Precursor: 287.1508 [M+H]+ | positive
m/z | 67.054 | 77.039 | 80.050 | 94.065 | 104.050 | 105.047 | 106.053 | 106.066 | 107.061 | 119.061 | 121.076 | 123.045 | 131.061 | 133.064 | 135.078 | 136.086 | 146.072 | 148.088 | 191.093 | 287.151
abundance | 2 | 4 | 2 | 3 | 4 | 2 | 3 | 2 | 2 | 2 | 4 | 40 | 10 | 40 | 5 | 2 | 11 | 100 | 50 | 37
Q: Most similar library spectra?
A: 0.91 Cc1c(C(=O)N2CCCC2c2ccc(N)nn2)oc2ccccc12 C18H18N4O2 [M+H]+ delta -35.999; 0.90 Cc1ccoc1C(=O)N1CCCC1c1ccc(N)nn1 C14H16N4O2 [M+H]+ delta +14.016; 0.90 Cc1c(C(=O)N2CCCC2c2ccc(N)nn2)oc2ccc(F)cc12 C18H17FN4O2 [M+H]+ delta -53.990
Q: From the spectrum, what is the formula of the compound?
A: C15H18N4O2
Q: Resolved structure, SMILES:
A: c1(N)ccc(C2CCCN2C(=O)c2oc(C)cc2C)nn1
Q: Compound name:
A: 6-[1-(3,5-dimethylfuran-2-carbonyl)pyrrolidin-2-yl]pyridazin-3-amine
Q: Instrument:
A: Bruker timsTOF Pro 2
Q: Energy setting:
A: 20/40/60 eV combined
Q: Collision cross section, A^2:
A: 167.4
